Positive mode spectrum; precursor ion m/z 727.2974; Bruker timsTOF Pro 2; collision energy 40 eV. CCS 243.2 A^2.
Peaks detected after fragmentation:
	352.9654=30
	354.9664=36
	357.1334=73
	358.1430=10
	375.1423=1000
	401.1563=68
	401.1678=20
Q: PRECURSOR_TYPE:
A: [2M+Na]+
Q: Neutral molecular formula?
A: C19H20N4O3
Q: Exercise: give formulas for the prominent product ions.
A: 375.1423 C19H20N4NaO3+
Q: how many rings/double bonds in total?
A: 12
